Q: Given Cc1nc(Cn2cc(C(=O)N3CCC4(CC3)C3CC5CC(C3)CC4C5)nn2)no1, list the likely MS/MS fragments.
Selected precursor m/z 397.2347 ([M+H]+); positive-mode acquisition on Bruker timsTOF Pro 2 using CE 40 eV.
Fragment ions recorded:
204.176   100, 166.062   73, 204.140   34, 124.052   23, 82.032   18, 206.192   17, 135.118   11, 97.040   10, 176.145   9, 161.134   8, 327.220   7, 96.056   7
Collision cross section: 201.5
